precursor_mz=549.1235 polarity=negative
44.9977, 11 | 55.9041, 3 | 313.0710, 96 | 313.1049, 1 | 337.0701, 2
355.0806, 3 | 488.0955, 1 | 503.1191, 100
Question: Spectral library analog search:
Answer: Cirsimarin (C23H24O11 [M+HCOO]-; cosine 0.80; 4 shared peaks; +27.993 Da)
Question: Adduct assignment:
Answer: [M+HCOO]-
Question: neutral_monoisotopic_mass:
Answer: 504.1268
Question: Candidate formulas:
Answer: C17H26F6O8S (+0.1 ppm), C30H13FN8 (+1.1 ppm), C24H24O12 (-2.9 ppm), C19H27F3O10S (-4.8 ppm), C14H26Cl2F4N6O5 (-4.9 ppm); 261 CHNOPSFCl formulas within 5 ppm
Question: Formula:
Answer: C24H24O12
Question: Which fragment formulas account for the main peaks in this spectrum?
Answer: 503.1191 C24H23O12-; 355.0806 C19H15O7-; 313.0710 C17H13O6-; 44.9977 CHO2-
Question: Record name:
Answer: Comanthosid A
Question: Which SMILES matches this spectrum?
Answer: COC(=O)C1OC(Oc2cc3oc(-c4ccc(OC)cc4)cc(=O)c3c(O)c2OC)C(O)C(O)C1O
Question: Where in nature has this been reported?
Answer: Comanthosphace japonica
Question: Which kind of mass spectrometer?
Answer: Orbitrap ID-X
Question: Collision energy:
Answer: 20% (normalized)
